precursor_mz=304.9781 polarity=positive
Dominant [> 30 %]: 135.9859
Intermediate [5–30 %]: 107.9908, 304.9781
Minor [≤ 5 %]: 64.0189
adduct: [M+H]+
formula: C9H3F3N4OS2
name: 3-cyano-N-[5-(trifluoromethyl)-1,3,4-thiadiazol-2-yl]thiophene-2-carboxamide
smiles: O=C(Nc1nnc(C(F)(F)F)s1)c1sccc1C#N
instrument: Bruker timsTOF Pro 2
collision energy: 20/40/60 eV combined
ccs: 156.2
